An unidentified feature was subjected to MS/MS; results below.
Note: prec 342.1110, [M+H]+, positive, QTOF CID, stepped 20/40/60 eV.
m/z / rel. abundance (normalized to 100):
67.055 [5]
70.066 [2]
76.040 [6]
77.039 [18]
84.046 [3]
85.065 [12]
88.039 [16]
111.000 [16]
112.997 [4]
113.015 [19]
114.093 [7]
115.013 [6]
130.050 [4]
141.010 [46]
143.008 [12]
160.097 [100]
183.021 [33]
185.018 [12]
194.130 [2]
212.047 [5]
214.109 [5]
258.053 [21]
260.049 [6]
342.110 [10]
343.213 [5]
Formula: C16H20ClNO5
Smiles: O=C(O)CN(C(=O)CCOc1ccccc1Cl)C1CCOCC1
